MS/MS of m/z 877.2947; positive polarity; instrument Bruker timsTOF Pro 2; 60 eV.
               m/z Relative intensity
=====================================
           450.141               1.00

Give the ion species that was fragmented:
[2M+Na]+
Identify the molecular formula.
C20H21F4N3O3
